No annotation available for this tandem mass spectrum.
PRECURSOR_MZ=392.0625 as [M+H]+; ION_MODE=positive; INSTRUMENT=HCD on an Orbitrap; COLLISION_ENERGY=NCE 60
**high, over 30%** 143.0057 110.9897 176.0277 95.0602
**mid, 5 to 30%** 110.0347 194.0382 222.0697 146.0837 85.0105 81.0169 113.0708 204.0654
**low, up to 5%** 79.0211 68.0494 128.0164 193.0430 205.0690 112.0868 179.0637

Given [M+H]+, one obtains M = 392.0625 - 1.0073 = 391.0552 Da.
Of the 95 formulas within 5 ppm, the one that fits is C18H15ClFN3O2S (-1.4 ppm, RDBE 12).
Top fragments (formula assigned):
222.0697 C10H12N3OS+, loss of C8H4ClFO
194.0382 C8H8N3OS+, loss of C10H8ClFO
176.0277 C8H6N3S+, loss of C10H10ClFO2
143.0057 C7H5ClF+, loss of C11H11N3O2S
95.0602 C5H7N2+, loss of C13H9ClFNO2S
Putative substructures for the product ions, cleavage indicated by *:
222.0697 *N1CCC(c2noc(-c3ccsc3)n2)C1
143.0057 *Cc1c(F)cccc1Cl
Match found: C18H15ClFN3O2S / O=C(Cc1c(F)cccc1Cl)N1CCC(c2noc(-c3ccsc3)n2)C1
